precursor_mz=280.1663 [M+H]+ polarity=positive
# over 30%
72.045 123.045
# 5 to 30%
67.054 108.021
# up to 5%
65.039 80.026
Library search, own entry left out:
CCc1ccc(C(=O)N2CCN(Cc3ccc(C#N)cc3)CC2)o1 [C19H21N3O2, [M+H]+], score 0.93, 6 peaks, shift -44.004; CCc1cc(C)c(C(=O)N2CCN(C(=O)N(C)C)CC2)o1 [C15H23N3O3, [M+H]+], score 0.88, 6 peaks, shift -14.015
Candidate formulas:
C14H21N3O3 (+2.6 ppm), C12H23F2N3S (+3.4 ppm), C8H22N7O2P (+6.3 ppm); 11 CHNOPSFCl formulas within 10 ppm
Chemical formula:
C14H21N3O3
Peak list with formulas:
123.045 C7H7O2+, 72.045 C3H6NO+, 67.054 C5H7+
IHD?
6
Connectivity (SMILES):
CCc1ccc(C(=O)N2CCN(C(=O)N(C)C)CC2)o1
Which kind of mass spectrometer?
Bruker timsTOF Pro 2
Collision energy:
60 eV
CCS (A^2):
161.2
